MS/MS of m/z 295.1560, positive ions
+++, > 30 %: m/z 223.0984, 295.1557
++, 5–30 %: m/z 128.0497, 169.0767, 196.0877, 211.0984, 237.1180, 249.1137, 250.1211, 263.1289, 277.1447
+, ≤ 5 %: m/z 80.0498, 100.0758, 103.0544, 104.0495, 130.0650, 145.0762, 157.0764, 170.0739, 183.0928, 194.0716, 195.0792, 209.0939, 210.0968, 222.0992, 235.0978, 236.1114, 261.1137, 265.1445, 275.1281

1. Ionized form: [M+H]+
2. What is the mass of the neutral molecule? 294.1481
3. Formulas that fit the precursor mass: C17H18N4O (+2.3 ppm), C15H23N2O2P (-3.4 ppm), C10H15FN10 (+7.5 ppm); 21 CHNOPSFCl formulas within 10 ppm
4. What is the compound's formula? C17H18N4O
5. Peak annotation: 277.1447 C17H17N4+, 263.1289 C16H15N4+, 249.1137 C15H13N4+, 223.0984 C13H11N4+, 211.0984 C12H11N4+
6. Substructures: alcohol, benzene ring, pyrrolidine, pyrazole, pyrimidine
7. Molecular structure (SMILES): OCC1CCN(c2cc(-c3ccccc3)nc3ccnn23)C1
8. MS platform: Bruker timsTOF Pro 2
9. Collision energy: 40 eV
10. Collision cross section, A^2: 171.4
